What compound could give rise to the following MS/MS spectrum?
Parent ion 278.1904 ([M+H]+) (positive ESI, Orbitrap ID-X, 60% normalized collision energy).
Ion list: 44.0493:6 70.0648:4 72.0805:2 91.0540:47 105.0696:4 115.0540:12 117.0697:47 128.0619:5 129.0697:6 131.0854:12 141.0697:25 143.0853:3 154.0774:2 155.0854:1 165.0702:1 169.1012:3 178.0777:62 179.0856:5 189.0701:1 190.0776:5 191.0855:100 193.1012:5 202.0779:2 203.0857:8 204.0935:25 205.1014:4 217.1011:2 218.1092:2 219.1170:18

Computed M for [M+H]+: 278.1904 - 1.0073 = 277.1831
Formula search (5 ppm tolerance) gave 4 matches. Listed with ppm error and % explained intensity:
C20H23N +0.3 ppm, 97%
C10H21F2N7 +1.7 ppm, 50%
C12H27N3O2S +2.6 ppm, 61%
C17H24FNO -3.9 ppm, 35%
Best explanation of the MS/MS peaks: C20H23N (+0.3 ppm, RDBE 10).
Working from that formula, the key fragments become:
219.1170 C17H15+, loss of C3H9N
204.0935 C16H12+, loss of C4H12N
191.0855 C15H11+, loss of C5H13N
178.0777 C14H10+, loss of C6H14N
141.0697 C11H9+, loss of C9H15N
131.0854 C10H11+, loss of C10H13N
117.0697 C9H9+, loss of C11H15N
115.0540 C9H7+, loss of C11H17N
91.0540 C7H7+, loss of C13H17N; benzyl/tropylium
Fragment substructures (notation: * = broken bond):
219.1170 *CC12CCC(c3ccccc31)c1ccccc12
204.0935 *C12CCC(c3ccccc31)c1ccccc12
What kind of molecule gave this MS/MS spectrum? Anthracenes
It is maprotiline, C20H23N; SMILES string CNCCCC12CCC(c3ccccc31)c1ccccc12.
